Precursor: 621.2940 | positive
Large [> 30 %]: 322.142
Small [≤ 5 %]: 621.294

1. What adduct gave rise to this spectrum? [2M+Na]+
2. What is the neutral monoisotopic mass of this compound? 299.1521
3. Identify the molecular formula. C18H21NO3
4. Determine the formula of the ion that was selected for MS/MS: C36H42N2NaO6+
5. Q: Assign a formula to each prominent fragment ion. 322.142 C18H21NNaO3+
6. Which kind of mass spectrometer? Bruker timsTOF Pro 2
7. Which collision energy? 20/40/60 eV combined
8. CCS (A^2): 233.2
